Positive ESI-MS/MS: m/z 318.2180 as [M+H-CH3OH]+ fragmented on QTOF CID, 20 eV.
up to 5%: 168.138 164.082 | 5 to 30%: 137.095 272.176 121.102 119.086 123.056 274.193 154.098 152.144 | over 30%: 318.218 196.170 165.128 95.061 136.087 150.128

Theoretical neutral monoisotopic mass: 349.2365
What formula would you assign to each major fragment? 196.170 C12H22NO+; 165.128 C11H17O+; 150.128 C10H16N+; 136.087 C7H10N3+; 95.061 C5H7N2+
Annotation, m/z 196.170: C12H22NO+
Single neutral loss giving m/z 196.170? C6H6N2O
What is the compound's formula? C19H31N3O3
In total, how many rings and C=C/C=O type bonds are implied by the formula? 6
Please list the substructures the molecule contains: amide; methoxy; pyrazole
Tentative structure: CCOC1CC(N(C)C(=O)C(OC)c2cnn(C)c2)C12CCCCC2
Known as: N-{3-ethoxyspiro[3.5]nonan-1-yl}-2-methoxy-N-methyl-2-(1-methyl-1H-pyrazol-4-yl)acetamide
